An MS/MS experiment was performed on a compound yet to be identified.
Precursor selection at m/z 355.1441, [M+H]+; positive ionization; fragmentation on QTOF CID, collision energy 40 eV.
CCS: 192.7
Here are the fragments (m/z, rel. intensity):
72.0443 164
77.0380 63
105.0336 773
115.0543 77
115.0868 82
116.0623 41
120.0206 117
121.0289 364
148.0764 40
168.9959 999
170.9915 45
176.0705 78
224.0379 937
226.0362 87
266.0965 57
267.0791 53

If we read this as [M+H]+, the neutral should be 355.1441 - 1.0073 = 354.1368 Da.
Formula: C15H22N4O4S, +1.8 ppm, RDBE 7 (one of 76 candidates at 10 ppm).
Working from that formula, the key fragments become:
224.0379 C10H10NO3S+, loss of C5H13N3O
176.0705 C10H10NO2+, loss of C5H13N3O2S
168.9959 C7H5O3S+, loss of C8H18N4O
115.0868 C5H11N2O+, loss of C10H12N2O3S
105.0336 C7H5O+, loss of C8H18N4O3S; benzoyl
77.0380 C6H5+, loss of C9H18N4O4S; phenyl
72.0443 C3H6NO+, loss of C12H17N3O3S
Annotation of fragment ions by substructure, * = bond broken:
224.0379 *C(=O)c1cccc(S(=O)(=O)NCC=C)c1
168.9959 *C(=O)c1cccc(S(*)(=O)=O)c1
115.0868 *CCNC(=O)N(C)C
105.0336 *C(=O)c1cccc(*)c1
Everything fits N-{2-[(dimethylcarbamoyl)amino]ethyl}-3-[(prop-2-en-1-yl)sulfamoyl]benzamide, C15H22N4O4S, SMILES C=CCNS(=O)(=O)c1cccc(C(=O)NCCNC(=O)N(C)C)c1.
